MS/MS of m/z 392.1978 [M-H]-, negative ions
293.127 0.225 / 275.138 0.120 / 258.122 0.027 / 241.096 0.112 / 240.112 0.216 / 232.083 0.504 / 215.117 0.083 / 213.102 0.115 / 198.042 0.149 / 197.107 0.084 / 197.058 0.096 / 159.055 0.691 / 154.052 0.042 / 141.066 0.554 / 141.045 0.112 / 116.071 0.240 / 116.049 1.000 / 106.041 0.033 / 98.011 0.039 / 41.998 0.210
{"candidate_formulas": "C23H27N3O3 (-0.4 ppm), C15H29ClFN7O2 (-1.2 ppm), C18H30F3N3OS (-2.8 ppm), C17H33Cl2N5O (-2.9 ppm); 30 CHNOPSFCl formulas within 5 ppm", "formula": "C23H27N3O3", "fragments": "275.138 C15H19N2O3-, 240.112 C14H14N3O-, 232.083 C12H12N2O3-, 198.042 C11H6N2O2-, 159.055 C9H7N2O-, 141.066 C6H9N2O2-, 116.049 C8H6N-, 41.998 CNO-", "groups": "amide; methoxy; benzene ring; indole", "smiles": "COc1ccc(CCNC(=O)C(NC(=O)c2cc3ccccc3[nH]2)C(C)C)cc1", "name": "EiM08-08651", "instrument": "Orbitrap ID-X", "collision_energy": "NCE 45"}
